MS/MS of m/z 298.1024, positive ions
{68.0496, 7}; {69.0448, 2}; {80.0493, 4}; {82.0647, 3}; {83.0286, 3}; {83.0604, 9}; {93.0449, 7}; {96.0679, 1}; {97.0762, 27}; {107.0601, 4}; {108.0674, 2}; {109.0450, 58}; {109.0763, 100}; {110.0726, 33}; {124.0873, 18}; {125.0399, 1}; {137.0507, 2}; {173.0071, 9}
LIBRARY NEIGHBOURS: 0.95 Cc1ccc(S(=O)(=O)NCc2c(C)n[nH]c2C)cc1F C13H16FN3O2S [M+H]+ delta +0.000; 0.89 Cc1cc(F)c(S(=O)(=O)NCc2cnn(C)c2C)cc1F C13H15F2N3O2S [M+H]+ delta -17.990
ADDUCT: [M+H]+
FORMULA: C13H16FN3O2S
FRAGMENTS: 173.0071 C7H6FO2S+; 124.0873 C6H10N3+; 109.0763 C6H9N2+; 109.0450 C7H6F+; 107.0601 C6H7N2+; 97.0762 C5H9N2+; 93.0449 C5H5N2+; 83.0604 C4H7N2+
DIAGNOSTIC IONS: 109.0450 = fluorobenzyl
SMILES: Cc1cc(F)ccc1S(=O)(=O)NCc1cn(C)nc1C
INSTRUMENT: Bruker timsTOF Pro 2
COLLISION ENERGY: 40 eV
CCS: 167.6
